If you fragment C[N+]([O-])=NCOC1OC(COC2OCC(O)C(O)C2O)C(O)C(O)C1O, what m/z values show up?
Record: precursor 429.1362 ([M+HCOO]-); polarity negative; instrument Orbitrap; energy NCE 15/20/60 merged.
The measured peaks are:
429.136 (86), 311.098 (818, C11H19O10-), 293.087 (101, C11H17O9-), 191.055 (126, C7H11O6-), 161.045 (163, C6H9O5-), 149.045 (999, C5H9O5-), 131.034 (316, C5H7O4-), 119.034 (79, C4H7O4-), 113.024 (82, C5H5O3-), 101.024 (385, C4H5O3-), 89.024 (470, C3H5O3-), 85.029 (54, C4H5O2-), 73.029 (74, C3H5O2-), 71.013 (340, C3H3O2-), 59.013 (582, C2H3O2-), 44.998 (379, CHO2-)
